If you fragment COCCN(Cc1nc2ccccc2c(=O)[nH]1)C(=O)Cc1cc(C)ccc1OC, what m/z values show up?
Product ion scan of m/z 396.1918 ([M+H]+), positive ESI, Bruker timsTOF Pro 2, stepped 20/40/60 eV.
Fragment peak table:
STRONG [>30%]: 105.0704 [C8H9+] 135.0812 [C9H11O+] 147.0560 [C8H7N2O+] 234.1245 [C12H16N3O2+]
MEDIUM [5-30%]: 88.0757 [C4H10NO+] 202.0978 [C11H12N3O+] 396.1928 [C22H26N3O4+]
WEAK [<5%]: 77.0388 [C6H5+] 79.0543 [C6H7+] 103.0546 [C8H7+] 107.0861 [C8H11+] 378.1809 [C22H24N3O3+]
